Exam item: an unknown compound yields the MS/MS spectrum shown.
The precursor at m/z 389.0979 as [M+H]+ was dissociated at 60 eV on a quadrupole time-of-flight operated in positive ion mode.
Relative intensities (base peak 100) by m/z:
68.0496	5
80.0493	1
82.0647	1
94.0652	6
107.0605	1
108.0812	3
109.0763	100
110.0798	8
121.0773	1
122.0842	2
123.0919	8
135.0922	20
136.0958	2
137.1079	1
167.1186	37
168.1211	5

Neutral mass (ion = [M+H]+): 389.0979 - 1.0073 = 388.0906 Da.
Elemental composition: C18H21BrN4O, +1.9 ppm, RDBE 10.
Explained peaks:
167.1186 C9H15N2O+, loss of C9H7BrN2
135.0922 C8H11N2+, loss of C10H11BrN2O
123.0919 C7H11N2+, loss of C11H11BrN2O
109.0763 C6H9N2+, loss of C12H13BrN2O
94.0652 C6H8N+, loss of C12H14BrN3O
Each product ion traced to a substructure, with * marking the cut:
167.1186 *Cc1c(C)nn(CCOC)c1C
135.0922 *CCn1nc(C)c(C*)c1C
Candidate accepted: COCCn1nc(C)c(CNc2ccnc3cc(Br)ccc23)c1C, C18H21BrN4O.
